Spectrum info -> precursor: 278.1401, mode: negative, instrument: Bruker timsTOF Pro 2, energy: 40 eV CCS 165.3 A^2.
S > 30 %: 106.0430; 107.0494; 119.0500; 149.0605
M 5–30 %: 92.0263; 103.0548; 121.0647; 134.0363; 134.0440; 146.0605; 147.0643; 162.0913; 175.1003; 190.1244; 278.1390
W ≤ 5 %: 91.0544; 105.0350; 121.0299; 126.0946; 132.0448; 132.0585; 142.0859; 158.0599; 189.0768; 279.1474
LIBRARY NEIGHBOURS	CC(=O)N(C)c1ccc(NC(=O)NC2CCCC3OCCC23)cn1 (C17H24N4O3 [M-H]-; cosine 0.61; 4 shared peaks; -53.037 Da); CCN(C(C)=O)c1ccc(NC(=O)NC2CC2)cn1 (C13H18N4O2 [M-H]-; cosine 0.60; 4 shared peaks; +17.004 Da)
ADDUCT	[M-H]-
FORMULA	C15H21NO4
PRECURSOR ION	C15H20NO4-
FRAGMENTS	149.0605 C9H9O2-; 134.0363 C8H6O2-; 121.0647 C8H9O-; 119.0500 C8H7O-; 107.0494 C7H7O-; 106.0430 C7H6O-; 103.0548 C8H7-; 92.0263 C6H4O-
NAME	2-[2-(3-methoxyphenyl)morpholin-4-yl]butanoic acid
SMILES	C1COC(c2cccc(OC)c2)CN1C(CC)C(=O)O
